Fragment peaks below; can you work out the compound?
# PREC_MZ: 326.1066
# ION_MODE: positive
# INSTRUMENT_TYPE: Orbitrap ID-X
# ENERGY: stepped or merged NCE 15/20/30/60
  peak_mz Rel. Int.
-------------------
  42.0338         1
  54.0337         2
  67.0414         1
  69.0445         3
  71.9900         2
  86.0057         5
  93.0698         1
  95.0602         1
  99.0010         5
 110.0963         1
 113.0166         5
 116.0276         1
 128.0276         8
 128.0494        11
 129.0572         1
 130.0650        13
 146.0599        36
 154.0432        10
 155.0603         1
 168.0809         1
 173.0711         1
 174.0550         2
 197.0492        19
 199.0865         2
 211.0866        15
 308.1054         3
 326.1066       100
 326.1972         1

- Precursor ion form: [M+H]+
- Which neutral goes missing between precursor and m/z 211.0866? C3H5N3S
- Which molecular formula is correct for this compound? C16H15N5OS
- SMILES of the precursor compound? c1(C(=O)NC2CN(c3nnc(C)s3)C2)ccc2ccccc2n1
